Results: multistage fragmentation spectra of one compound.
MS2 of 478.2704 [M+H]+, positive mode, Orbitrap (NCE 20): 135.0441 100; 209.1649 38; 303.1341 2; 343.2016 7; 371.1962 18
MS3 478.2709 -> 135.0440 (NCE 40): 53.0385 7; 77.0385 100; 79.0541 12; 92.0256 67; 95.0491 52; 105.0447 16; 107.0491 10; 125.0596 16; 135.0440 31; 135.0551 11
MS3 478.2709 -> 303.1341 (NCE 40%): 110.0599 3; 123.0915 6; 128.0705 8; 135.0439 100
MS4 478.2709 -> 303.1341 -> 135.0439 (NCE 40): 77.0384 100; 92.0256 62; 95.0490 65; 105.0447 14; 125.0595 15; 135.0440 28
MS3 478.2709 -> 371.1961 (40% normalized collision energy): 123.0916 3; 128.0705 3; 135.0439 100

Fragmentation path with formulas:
C28H36N3O4+ -(C20H29N3O2)-> C8H7O2+
C28H36N3O4+ -(C12H17N)-> C16H19N2O4+ -(C8H12N2O2)-> C8H7O2+
C28H36N3O4+ -(C7H9N)-> C21H27N2O4+
{"formula": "C28H35N3O4", "smiles": "COc1ccc(C(=O)N(C2CCCC2)C2(C(=O)NCc3ccccc3)CCN(C(C)=O)CC2)cc1", "name": "1-ACETYL-N-BENZYL-4-(N-CYCLOPENTYL4-METHOXYBENZAMIDO)PIPERIDINE-4-CARBOXAMIDE"}
